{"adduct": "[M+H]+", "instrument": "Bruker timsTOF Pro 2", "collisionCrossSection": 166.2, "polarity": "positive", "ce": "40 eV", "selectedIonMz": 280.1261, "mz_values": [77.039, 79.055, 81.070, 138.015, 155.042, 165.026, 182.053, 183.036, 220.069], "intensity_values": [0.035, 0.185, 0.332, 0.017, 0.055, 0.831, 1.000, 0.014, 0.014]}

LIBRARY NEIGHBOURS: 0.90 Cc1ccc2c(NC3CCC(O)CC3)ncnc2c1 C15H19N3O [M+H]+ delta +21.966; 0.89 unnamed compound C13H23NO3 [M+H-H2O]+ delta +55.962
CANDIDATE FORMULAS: C14H15F2N3O (+1.8 ppm), C12H20F2NO2P (-4.1 ppm), C13H20ClF2NO (-4.7 ppm), C14H18FN3S (-6.2 ppm), C7H12F3N9 (+7.3 ppm); 18 CHNOPSFCl formulas within 10 ppm
FORMULA: C14H15F2N3O
PRECURSOR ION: C14H16F2N3O+
GROUPS: alcohol; benzene ring; aryl fluoride
SMILES: OC1CCC(Nc2cnc3cc(F)c(F)cc3n2)CC1
